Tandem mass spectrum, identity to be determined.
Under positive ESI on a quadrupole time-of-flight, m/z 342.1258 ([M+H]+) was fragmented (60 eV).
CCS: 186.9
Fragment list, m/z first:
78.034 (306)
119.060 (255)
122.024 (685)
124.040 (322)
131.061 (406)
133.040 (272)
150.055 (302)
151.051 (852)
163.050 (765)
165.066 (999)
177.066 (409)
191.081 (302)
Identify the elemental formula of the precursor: C18H17FN3O3+
Precursor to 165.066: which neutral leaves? C10H8FNO
Molecular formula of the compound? C18H16FN3O3
Hydrogen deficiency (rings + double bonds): 12
What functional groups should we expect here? carboxylic acid, aniline nitrogen, nitrile, benzene ring, pyridine, piperidine, aryl fluoride
Structure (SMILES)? N#Cc1ccc(OC2CCN(c3ccc(C(=O)O)cn3)CC2)c(F)c1
